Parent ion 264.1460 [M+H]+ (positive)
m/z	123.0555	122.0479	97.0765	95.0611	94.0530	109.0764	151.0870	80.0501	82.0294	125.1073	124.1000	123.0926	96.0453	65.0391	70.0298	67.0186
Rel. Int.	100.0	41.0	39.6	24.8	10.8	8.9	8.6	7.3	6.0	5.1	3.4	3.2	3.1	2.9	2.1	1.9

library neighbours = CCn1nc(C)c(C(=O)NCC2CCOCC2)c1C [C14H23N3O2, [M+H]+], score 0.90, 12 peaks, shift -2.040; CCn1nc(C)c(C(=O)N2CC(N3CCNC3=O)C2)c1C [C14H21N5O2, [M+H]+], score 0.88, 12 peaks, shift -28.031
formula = C12H17N5O2
fragments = 151.0870 C8H11N2O+; 123.0555 C6H7N2O+; 109.0764 C6H9N2+; 97.0765 C5H9N2+; 95.0611 C5H7N2+; 94.0530 C5H6N2+; 82.0294 C4H4NO+; 80.0501 C5H6N+
smiles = n1ocnc1C(C)NC(=O)c1c(C)nn(CC)c1C
instrument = Bruker timsTOF Pro 2
collision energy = 60 eV
ccs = 164.7
